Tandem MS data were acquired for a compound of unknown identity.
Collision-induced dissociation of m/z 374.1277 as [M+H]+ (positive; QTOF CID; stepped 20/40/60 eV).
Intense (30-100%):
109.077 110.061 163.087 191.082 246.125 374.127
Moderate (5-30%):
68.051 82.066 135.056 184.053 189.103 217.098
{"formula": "C19H20ClN3O3", "smiles": "CN(C(=O)C1CC(=O)N(CCOc2ccccc2Cl)C1)c1cccnc1", "name": "1-[2-(2-chlorophenoxy)ethyl]-N-methyl-5-oxo-N-(pyridin-3-yl)pyrrolidine-3-carboxamide"}
